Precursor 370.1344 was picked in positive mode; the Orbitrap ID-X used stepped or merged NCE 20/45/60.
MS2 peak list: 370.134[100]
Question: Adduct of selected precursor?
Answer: [M+Na]+
Question: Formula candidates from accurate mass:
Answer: C13H25N5O2S2 (+0.6 ppm), C18H19F2N3O2 (+1.9 ppm), C15H23ClF5N (+3.6 ppm); 30 CHNOPSFCl formulas within 5 ppm
Question: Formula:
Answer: C18H19F2N3O2
Question: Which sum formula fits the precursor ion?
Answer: C18H19F2N3NaO2+
